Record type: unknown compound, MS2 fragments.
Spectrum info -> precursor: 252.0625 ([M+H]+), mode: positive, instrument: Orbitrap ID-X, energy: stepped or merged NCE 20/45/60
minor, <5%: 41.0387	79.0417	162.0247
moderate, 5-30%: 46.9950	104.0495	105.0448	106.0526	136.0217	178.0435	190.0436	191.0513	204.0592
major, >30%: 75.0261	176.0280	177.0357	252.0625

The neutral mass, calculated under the [M+H]+ assumption, is 252.0625 - 1.0073 = 251.0552 Da.
For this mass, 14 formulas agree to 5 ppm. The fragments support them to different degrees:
C5H12F3N3O3S +0.3 ppm, 84%
C11H13N3S2 +0.5 ppm, 100%
C10H15ClFNOS +2.1 ppm, 63%
C8H11F2N3O2S +4.9 ppm, 48%
Most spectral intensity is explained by C11H13N3S2; it sits at +0.5 ppm with RDBE 7.
Assigned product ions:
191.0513 C9H9N3S+, loss of C2H5S
190.0436 C9H8N3S+, loss of C2H6S
178.0435 C8H8N3S+, loss of C3H6S
177.0357 C8H7N3S+, loss of C3H7S
176.0280 C8H6N3S+, loss of C3H8S
75.0261 C3H7S+, loss of C8H7N3S
46.9950 CH3S+, loss of C10H11N3S
Candidate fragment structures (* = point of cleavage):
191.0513 *CNc1nc(-c2cccnc2)cs1
190.0436 *CNc1nc(-c2cccnc2)cs1
178.0435 *Nc1nc(-c2cccnc2)cs1
177.0357 *Nc1nc(-c2cccnc2)cs1
All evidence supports C11H13N3S2 with the connectivity CSCCNc1nc(-c2cccnc2)cs1.
